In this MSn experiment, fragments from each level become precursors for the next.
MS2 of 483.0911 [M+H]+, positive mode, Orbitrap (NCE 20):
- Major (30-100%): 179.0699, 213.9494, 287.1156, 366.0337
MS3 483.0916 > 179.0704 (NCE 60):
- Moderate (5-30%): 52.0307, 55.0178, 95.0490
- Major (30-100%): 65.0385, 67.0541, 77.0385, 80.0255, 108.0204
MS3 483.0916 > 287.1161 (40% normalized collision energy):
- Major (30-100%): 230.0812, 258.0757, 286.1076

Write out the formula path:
C24H24BrN2O4+ -(C5H9BrO3)-> C19H15N2O+
1. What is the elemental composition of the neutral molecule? C24H23BrN2O4
2. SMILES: CCOc1ccc(C(CNC(=O)c2ccc(Br)o2)c2c[nH]c3ccccc23)cc1OC
